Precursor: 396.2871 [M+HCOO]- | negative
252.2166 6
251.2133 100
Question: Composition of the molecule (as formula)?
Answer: C20H37N3O2
Question: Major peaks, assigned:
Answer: 251.2133 C15H27N2O-
Question: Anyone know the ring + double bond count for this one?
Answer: 4
Question: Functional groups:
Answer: amide, urea, piperidine, long alkyl chain
Question: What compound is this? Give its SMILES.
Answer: CC(C)CNC(=O)N1CCCC(CC(=O)NC2CCCCCCC2)C1
Question: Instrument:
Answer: Bruker timsTOF Pro 2
Question: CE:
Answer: 40 eV
Question: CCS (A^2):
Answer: 202.6
